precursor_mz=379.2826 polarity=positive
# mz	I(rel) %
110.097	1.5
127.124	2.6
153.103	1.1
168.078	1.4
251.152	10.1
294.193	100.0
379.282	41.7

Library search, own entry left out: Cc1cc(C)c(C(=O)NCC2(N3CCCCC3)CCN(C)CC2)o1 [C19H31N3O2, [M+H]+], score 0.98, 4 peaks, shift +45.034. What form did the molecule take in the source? [M+H]+. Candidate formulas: C19H34N6O2 (+2.6 ppm), C23H38O4 (-4.5 ppm), C20H43O2PS (+8.4 ppm); 22 CHNOPSFCl formulas within 10 ppm. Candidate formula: C19H34N6O2. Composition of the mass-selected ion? C19H35N6O2+. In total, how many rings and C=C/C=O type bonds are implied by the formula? 6. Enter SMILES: C(COC)n1cc(NC(=O)NCC2(N3CCCCC3)CCN(C)CC2)cn1. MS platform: Bruker timsTOF Pro 2. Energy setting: 20 eV. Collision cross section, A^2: 194.0.
